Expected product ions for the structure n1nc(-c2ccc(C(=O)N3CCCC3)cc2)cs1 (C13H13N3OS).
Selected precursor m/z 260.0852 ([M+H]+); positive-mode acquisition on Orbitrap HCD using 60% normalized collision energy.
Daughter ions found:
m_z <- c(55.0177, 55.0540, 56.0129, 65.0383, 79.0209, 89.0383, 98.0598, 109.0104, 133.0104, 151.0210, 161.0053)
rel <- c(2, 44, 6, 2, 3, 100, 5, 4, 84, 20, 76)
assignment <- c("C3H3O+", "C4H7+", "C2H2NO+", NA, NA, "C7H5+", "C5H8NO+", NA, NA, NA, NA)
